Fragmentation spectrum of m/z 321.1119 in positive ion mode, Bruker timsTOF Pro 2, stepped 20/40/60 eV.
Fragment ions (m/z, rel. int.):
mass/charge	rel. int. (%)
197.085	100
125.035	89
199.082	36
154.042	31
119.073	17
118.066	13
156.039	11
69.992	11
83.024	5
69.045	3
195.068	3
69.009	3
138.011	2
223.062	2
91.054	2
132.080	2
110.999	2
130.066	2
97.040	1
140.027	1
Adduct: [M+H]+
Neutral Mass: 320.1040
Formula: C15H17ClN4O2
Groups: aniline nitrogen, urea, benzene ring, piperazine, aryl chloride
Smiles: C1CN(C(=O)Nc2cc(C)on2)CCN1c1cccc(Cl)c1
Name: 4-(3-chlorophenyl)-N-(5-methyl-1,2-oxazol-3-yl)piperazine-1-carboxamide
